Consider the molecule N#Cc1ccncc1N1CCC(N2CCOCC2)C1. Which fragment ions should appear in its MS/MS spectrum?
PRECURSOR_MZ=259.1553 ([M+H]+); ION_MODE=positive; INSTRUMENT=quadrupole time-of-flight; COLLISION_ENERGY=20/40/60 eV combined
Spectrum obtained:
(76.018, 15) (C5H2N+); (78.034, 7) (C5H4N+); (100.076, 19) (C5H10NO+); (103.029, 38) (C6H3N2+); (105.045, 8) (C6H5N2+)
(112.076, 3) (C6H10NO+); (113.084, 3); (128.108, 4) (C7H14NO+); (130.041, 32) (C7H4N3+); (132.056, 38) (C7H6N3+)
(140.107, 3) (C8H14NO+); (144.056, 4) (C8H6N3+); (145.076, 4) (C9H9N2+); (146.072, 4) (C8H8N3+); (155.061, 23) (C10H7N2+)
(157.065, 5); (170.072, 5) (C10H8N3+); (172.088, 37) (C10H10N3+); (231.125, 19) (C12H15N4O+); (259.156, 100) (C14H19N4O+)
Collision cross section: 155.4
